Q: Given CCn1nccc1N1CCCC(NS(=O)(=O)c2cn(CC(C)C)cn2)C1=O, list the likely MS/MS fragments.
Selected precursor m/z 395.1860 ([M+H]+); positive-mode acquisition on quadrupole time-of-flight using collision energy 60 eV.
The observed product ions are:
Intense [>30%]: [179.130	164.119	151.099	136.087]
Moderate [5-30%]: [171.060	162.103	135.079	134.072	124.087	122.072	114.997	87.002]
CCS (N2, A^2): 195.6
